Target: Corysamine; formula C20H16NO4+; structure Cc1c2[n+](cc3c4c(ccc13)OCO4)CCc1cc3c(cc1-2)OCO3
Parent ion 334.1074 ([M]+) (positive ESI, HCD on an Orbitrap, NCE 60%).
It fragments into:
261.079 21 C17H11NO2+
263.094 22 C17H13NO2+
276.102 50 C18H14NO2+
291.089 73 C18H13NO3+
304.097 50 C19H14NO3+
306.113 100 C19H16NO3+
332.092 30
334.108 95 C20H16NO4+
